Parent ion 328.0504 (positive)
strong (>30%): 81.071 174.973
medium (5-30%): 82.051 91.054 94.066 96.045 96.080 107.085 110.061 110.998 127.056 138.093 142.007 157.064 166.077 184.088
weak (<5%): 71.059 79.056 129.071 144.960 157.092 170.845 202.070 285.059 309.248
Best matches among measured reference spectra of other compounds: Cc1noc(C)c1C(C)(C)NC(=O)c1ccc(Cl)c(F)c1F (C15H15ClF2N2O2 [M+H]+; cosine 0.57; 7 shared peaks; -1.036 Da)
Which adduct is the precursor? [M+H-H2O]+
Formulas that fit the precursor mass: C7H16F4N3O4PS (+0.5 ppm), C15H17Cl2NO4 (+0.7 ppm), C13H19Cl2F2NOS (+1.3 ppm), C10H10F2N7O3P (-4.0 ppm), C14H14ClF2N3OS (+6.6 ppm); 106 CHNOPSFCl formulas within 10 ppm
Determine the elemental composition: C15H17Cl2NO4
Precursor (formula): C15H16Cl2NO3+
Molecular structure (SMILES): O=C(COc1ccc(Cl)cc1Cl)NCC1(C(=O)O)CCCC1
Instrument: Bruker timsTOF Pro 2
CE: 40 eV
CCS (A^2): 177.4
